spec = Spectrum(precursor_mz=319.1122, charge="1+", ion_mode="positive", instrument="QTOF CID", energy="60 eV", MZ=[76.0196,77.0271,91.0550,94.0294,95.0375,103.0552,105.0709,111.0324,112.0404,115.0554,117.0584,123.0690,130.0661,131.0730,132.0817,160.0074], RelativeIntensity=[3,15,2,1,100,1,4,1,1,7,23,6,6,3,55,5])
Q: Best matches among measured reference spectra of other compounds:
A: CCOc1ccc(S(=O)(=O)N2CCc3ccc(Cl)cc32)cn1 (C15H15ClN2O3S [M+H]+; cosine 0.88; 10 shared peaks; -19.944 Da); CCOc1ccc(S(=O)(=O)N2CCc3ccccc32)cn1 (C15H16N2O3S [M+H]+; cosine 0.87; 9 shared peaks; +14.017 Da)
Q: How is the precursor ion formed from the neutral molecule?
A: [M+H]+
Q: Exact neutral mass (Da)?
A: 318.1038
Q: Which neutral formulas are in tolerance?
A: C12H21ClF2O5 (+1.1 ppm), C16H15F5O (+1.9 ppm), C21H15FO2 (-2.2 ppm), C16H18N2O3S (+3.5 ppm), C21H18OS (-9.2 ppm); 65 CHNOPSFCl formulas within 10 ppm
Q: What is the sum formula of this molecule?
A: C16H18N2O3S
Q: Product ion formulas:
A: 132.0817 C9H10N+; 117.0584 C8H7N+; 115.0554 C9H7+; 95.0375 C5H5NO+; 77.0271 C5H3N+
Q: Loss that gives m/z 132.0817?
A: C7H9NO3S
Q: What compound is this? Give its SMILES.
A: CCOc1ccc(S(=O)(=O)N2CCCc3ccccc32)cn1
